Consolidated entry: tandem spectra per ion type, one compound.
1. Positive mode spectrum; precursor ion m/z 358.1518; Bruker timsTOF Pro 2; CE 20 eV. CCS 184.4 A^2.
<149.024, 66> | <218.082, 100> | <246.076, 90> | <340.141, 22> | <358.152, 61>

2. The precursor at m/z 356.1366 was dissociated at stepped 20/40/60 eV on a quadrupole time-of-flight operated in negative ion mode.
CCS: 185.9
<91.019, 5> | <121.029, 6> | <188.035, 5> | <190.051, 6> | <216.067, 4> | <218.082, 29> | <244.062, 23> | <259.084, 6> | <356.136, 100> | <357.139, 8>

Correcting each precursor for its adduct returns 357.1445 from 358.1518 as [M+H]+, 357.1439 from 356.1366 as [M-H]-.
{"formula": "C17H19N5O4", "fragments": "from the [M-H]- precursor, 244.062 C13H10NO4-; 218.082 C12H12NO3-; 190.051 C10H8NO3-; 121.029 C7H5O2-; 91.019 C6H3O-", "smiles": "Cn1cnnc1CNC(=O)C1CCCN1C(=O)c1ccc2c(c1)OCO2"}
